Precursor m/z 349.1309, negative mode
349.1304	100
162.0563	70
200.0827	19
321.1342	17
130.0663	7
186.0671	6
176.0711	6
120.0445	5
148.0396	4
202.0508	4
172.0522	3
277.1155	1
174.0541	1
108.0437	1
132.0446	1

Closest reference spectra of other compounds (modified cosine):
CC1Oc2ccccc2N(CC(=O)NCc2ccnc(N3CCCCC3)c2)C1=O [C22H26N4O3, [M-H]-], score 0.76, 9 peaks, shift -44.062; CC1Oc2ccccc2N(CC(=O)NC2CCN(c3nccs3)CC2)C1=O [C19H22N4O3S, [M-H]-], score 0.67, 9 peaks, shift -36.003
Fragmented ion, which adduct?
[M-H]-
What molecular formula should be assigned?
C19H18N4O3
Fragment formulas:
321.1342 C18H17N4O2-, 186.0671 C10H8N3O-, 176.0711 C10H10NO2-, 162.0563 C9H8NO2-, 130.0663 C9H8N-
Predicted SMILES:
CC1Oc2ccccc2N(CC(=O)NCc2ccn3ccnc3c2)C1=O
Library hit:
N-({imidazo[1,2-a]pyridin-7-yl}methyl)-2-(2-methyl-3-oxo-3,4-dihydro-2H-1,4-benzoxazin-4-yl)acetamide
Which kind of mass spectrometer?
Bruker timsTOF Pro 2
Energy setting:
20 eV
Collision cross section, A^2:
182.7
